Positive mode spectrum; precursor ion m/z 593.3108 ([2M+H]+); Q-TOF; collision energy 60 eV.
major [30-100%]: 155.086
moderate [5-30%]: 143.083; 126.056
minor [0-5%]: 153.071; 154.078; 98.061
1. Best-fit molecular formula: C18H20N2O2
2. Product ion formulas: 155.086 C12H11+, 143.083 C6H11N2O2+, 126.056 C6H8NO2+
3. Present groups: amide, lactam, benzene ring
4. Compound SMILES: CC(NC(=O)C1CCNC(=O)C1)c1cccc2ccccc12
5. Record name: N-[1-(naphthalen-1-yl)ethyl]-2-oxopiperidine-4-carboxamide
